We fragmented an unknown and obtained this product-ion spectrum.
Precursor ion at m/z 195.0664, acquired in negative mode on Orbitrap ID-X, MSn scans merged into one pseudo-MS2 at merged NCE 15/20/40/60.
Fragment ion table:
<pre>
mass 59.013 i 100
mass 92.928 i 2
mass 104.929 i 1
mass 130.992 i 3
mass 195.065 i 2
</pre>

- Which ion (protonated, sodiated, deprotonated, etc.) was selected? [M-H]-
- Enter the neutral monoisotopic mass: 196.0736
- Fragment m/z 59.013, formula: C2H3O2-
- Product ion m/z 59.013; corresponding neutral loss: C8H8O2
- Can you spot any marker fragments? 59.013 = acetate or sugar cross-ring ion
- Formula: C10H12O4
- Note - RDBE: 5
- What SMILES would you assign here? CC(=O)OCCc1ccc(O)c(O)c1
- Name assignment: Hydroxytyrosol Acetate
